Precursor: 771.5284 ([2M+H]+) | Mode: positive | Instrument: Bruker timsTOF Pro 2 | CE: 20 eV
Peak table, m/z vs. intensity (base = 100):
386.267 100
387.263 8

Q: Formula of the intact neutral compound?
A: C20H31N7O
Q: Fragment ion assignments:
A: 386.267 C20H32N7O+
Q: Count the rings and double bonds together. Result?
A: 9
